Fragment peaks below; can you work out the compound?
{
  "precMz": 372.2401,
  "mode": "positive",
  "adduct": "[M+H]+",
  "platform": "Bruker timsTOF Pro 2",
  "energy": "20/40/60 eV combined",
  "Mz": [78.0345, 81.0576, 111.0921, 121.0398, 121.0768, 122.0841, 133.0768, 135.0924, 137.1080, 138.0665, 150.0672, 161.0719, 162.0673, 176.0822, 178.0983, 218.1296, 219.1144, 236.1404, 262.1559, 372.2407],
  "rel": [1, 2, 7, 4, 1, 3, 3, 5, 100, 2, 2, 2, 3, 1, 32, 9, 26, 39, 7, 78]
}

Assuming [M+H]+, what neutral mass results? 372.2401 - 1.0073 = 371.2328 Da.
30 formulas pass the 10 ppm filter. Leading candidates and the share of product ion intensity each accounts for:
C17H30FN5O3 -1.2 ppm, 80%
C20H29N5O2 +1.9 ppm, 100%
C18H34N3O3P -2.6 ppm, 80%
C15H30ClN9 +4.2 ppm, 87%
C17H33N5O2S -7.2 ppm, 80%
The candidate C20H29N5O2 wins on explained fragment intensity; error +1.9 ppm, RDBE 9.
Subformula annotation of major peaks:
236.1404 C12H18N3O2+, loss of C8H12N2
219.1144 C12H15N2O2+, loss of C8H15N3
218.1296 C12H16N3O+, loss of C8H14N2O
178.0983 C9H12N3O+, loss of C11H18N2O
137.1080 C8H13N2+, loss of C12H17N3O2
Give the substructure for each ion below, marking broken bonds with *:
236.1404 *NC(=O)c1ccc(N2CC(C)OC(C)C2)nc1
219.1144 *C(=O)c1ccc(N2CC(C)OC(C)C2)nc1
178.0983 *C(=O)NC(C)c1c(C)nn(C)c1C
137.1080 *C(C)c1c(C)nn(C)c1C
Answer: C20H29N5O2, Cc1nn(C)c(C)c1C(C)NC(=O)c1ccc(N2CC(C)OC(C)C2)nc1
